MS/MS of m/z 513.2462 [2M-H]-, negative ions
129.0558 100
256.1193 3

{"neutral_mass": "257.1263", "formula": "C12H19NO5", "fragments": "129.0558 C6H9O3-", "rdbe": "4", "smiles": "CCOC1CC1C(=O)N1CCOC(CC(=O)O)C1", "instrument": "Bruker timsTOF Pro 2", "collision_energy": "60 eV", "ccs": "219.7"}
